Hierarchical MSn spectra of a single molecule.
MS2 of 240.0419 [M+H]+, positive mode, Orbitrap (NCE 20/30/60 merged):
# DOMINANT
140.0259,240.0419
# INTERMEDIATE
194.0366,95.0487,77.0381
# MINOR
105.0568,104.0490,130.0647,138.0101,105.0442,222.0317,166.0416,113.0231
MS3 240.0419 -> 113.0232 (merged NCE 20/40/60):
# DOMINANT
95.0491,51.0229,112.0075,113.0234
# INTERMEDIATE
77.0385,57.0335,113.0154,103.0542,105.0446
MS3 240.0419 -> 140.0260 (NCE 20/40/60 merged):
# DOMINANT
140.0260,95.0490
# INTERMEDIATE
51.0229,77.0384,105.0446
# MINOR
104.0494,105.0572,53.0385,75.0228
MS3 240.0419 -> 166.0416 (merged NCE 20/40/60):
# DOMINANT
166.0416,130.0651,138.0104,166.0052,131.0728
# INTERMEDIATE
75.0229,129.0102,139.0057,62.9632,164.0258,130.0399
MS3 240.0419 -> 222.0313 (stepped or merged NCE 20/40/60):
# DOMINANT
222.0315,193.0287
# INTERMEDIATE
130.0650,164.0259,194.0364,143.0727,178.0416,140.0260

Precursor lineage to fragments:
C11H11ClNO3+ -(C6H6ClN)-> C5H5O3+
C11H11ClNO3+ -(C4H4O3)-> C7H7ClN+
C11H11ClNO3+ -(C2H2O3)-> C9H9ClN+
C11H11ClNO3+ -(H2O)-> C11H9ClNO2+
Formula	C11H10ClNO3
Smiles	O=C(O)C1CC(=O)N(c2ccccc2Cl)C1
